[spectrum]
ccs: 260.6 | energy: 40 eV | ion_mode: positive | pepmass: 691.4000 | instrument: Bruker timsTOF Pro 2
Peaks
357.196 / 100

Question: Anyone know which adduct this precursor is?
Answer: [2M+Na]+
Question: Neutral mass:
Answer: 334.2057
Question: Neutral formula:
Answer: C19H27FN2O2
